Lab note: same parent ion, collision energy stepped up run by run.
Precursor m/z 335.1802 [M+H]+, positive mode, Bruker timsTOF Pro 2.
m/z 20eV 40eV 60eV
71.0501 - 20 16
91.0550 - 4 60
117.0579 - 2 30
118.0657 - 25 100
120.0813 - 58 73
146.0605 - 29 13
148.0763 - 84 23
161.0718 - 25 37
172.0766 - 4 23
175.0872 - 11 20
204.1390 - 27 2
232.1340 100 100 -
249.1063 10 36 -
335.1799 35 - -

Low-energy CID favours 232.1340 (C14H18NO2+), whereas high-energy CID favours 118.0657 (C8H8N+).
formula: C18H26N2O2S
smiles: Cc1c(NCCC2CCCO2)cccc1C(=O)N1CCSCC1
name: 2-methyl-N-[2-(oxolan-2-yl)ethyl]-3-(thiomorpholine-4-carbonyl)aniline
